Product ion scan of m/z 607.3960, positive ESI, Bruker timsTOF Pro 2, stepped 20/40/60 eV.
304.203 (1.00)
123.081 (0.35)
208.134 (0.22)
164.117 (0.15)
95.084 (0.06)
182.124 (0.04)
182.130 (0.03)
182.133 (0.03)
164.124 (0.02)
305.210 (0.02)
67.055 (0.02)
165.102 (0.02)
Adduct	[2M+H]+
Neutral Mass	303.1947
Formula	C17H25N3O2
Precursor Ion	C34H51N6O4+
Fragments	304.203 C17H26N3O2+; 208.134 C12H18NO2+; 123.081 C8H11O+
Smiles	Cc1c(C2OCCC2NC(=O)C2=CCCCCC2)cnn1C
